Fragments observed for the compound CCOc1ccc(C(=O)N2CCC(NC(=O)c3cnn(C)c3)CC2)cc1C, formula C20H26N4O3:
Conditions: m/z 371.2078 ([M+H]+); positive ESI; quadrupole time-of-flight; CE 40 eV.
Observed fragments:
tall: 163.076 [C10H11O2+], 135.045 [C8H7O2+]
medium: 107.050 [C7H7O+]
short: 109.040 [C5H5N2O+], 79.054 [C6H7+], 77.039 [C6H5+]
